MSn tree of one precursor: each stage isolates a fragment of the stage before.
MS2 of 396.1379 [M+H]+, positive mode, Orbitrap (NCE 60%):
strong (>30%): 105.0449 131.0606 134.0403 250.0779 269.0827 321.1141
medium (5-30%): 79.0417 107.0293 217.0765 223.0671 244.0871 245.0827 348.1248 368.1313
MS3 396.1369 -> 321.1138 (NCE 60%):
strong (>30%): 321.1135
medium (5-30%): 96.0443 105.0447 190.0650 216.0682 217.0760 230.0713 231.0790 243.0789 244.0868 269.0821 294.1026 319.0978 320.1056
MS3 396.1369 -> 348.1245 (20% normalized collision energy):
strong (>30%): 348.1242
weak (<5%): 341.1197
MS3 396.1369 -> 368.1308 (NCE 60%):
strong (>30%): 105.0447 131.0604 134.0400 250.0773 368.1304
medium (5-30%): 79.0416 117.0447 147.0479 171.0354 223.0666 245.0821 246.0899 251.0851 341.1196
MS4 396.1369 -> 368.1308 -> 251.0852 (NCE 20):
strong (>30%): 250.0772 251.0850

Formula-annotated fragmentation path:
C22H15FN7+ -(FHN2)-> C22H14N5+
C22H15FN7+ -(N2)-> C22H15FN5+
Suggest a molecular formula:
C22H14FN7
In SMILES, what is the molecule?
Fc1ccccc1-c1nc(-c2cccnc2)ncc1-c1nnnn1-c1ccccc1
